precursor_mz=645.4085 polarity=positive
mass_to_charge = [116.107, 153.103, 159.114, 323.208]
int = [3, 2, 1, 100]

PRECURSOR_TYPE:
[2M+H]+
Which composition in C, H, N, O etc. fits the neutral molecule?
C16H26N4O3
What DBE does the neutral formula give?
6
Substructure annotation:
alcohol, urea, piperidine, pyrazole
Annotation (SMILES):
CC1C(O)CCCN1C(=O)NCC1CCCOC1c1cn[nH]c1
Which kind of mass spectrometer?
Bruker timsTOF Pro 2
CE:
20 eV
Collision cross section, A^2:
258.9
